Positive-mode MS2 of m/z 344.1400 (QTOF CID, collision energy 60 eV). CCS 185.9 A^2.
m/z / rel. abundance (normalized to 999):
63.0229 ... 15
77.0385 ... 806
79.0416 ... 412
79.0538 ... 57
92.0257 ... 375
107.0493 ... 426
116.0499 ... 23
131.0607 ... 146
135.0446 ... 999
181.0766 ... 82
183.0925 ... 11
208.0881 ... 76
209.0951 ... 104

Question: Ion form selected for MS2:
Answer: [M+H]+
Question: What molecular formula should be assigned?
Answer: C21H17N3O2
Question: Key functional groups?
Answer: amide; methoxy; benzene ring; pyridine; imidazole
Question: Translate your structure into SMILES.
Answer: COc1ccc(C(=O)Nc2c(-c3ccccc3)nc3ccccn23)cc1
